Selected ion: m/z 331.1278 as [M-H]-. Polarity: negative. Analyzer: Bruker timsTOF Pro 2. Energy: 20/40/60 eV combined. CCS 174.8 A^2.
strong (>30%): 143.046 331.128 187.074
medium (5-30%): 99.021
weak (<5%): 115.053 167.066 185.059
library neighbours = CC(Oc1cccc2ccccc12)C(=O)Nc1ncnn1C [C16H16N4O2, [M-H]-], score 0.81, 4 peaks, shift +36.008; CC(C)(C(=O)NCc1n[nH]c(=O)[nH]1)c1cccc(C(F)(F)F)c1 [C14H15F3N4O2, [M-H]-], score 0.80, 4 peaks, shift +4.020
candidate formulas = C15H19F3N2O3 (+0.9 ppm), C18H18F2N2O2 (+4.3 ppm), C8H25ClN8S2 (+5.6 ppm), C23H18F2 (-7.8 ppm); 61 CHNOPSFCl formulas within 10 ppm
formula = C15H19F3N2O3
fragments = 187.074 C10H10F3-; 143.046 C5H7N2O3-; 115.053 C4H7N2O2-
smiles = CC(C)(C(=O)NCC(=O)NCCO)c1cccc(C(F)(F)F)c1
